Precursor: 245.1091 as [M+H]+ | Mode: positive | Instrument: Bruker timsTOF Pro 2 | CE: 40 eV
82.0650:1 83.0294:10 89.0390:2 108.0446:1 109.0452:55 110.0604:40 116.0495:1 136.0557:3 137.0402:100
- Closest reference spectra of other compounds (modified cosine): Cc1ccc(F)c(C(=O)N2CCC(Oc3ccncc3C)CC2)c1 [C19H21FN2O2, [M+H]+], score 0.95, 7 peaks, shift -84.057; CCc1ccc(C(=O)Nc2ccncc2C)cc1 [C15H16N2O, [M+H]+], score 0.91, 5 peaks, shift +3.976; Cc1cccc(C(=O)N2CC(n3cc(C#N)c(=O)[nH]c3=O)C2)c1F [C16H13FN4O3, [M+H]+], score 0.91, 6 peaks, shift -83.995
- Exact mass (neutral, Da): 244.1012
- Which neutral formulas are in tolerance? C14H13FN2O (+2.6 ppm), C8H15F3N2O3 (-6.8 ppm), C17H12N2 (+7.3 ppm); 15 CHNOPSFCl formulas within 10 ppm
- Top-ranked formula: C14H13FN2O
- Diagnostic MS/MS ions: 109.0452 = fluorobenzyl
- Which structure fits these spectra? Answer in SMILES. Cc1ccc(F)c(C(=O)Nc2ccncc2C)c1
- Proper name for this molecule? 2-fluoro-5-methyl-N-(3-methylpyridin-4-yl)benzamide
